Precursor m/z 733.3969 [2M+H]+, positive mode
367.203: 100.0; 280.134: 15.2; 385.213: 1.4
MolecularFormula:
C22H26N2O3
What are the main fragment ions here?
367.203 C22H27N2O3+, 280.134 C18H18NO2+
Top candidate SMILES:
Cc1c(NC(=O)C(C)(C)c2ccccc2)cccc1C(=O)N1CCOCC1
MS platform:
Bruker timsTOF Pro 2
CE:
40 eV
CCS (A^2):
273.2
